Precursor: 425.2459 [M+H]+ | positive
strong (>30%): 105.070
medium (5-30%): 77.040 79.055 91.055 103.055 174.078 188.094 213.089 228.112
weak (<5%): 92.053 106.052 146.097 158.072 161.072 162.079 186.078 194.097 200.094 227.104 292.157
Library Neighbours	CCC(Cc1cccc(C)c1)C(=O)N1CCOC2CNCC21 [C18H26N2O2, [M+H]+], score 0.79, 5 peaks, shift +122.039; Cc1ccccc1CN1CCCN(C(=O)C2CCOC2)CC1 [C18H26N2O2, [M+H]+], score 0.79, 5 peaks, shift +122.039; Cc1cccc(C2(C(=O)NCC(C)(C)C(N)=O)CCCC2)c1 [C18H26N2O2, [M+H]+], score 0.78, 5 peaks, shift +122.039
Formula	C26H28N6
Fragments	174.078 C8H8N5+; 105.070 C8H9+; 77.040 C6H5+
Diagnostic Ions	91.055 = benzyl/tropylium; 77.040 = phenyl
Smiles	C1CN(Cc2ccccc2)CCN1c1nnc(-c2ccccn2)n1Cc1ccccc1C
Name	1-benzyl-4-{4-[(2-methylphenyl)methyl]-5-(pyridin-2-yl)-4H-1,2,4-triazol-3-yl}piperazine
Instrument	Bruker timsTOF Pro 2
Collision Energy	60 eV
Ccs	205.1
